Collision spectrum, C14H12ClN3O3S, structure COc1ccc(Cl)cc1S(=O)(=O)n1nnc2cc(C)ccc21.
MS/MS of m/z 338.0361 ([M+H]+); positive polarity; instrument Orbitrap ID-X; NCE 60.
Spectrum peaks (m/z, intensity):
'130.9713': 1.00; '95.0487': 0.99; '129.0097': 0.97; '139.0054': 0.85; '125.9863': 0.28; '105.0443': 0.22; '77.0382': 0.18; '113.0149': 0.17; '111.0436': 0.16; '110.9992': 0.15; '75.0226': 0.15; '158.9661': 0.15
